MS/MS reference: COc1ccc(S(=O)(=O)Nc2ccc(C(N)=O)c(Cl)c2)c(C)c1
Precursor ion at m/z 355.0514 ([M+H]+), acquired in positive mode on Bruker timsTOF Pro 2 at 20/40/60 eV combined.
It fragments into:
intense (>30%): 355.0522 [C15H16ClN2O4S+]
moderate (5-30%): 91.0546 [C7H7+]; 121.0655 [C8H9O+]; 122.0728; 125.0032; 125.9872; 137.0603; 152.9983; 170.0248; 185.0274 [C8H9O3S+]; 338.0256 [C15H13ClNO4S+]
faint (<5%): 143.0137
